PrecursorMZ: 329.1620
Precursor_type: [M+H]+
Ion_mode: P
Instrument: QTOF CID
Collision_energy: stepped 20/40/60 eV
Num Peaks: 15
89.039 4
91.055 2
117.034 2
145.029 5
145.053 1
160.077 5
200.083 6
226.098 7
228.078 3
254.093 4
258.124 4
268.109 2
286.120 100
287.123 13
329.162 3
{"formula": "C17H20N4O3", "smiles": "COCCn1ccc(NC(=O)C2CN(C)C(=O)c3ccccc32)n1"}
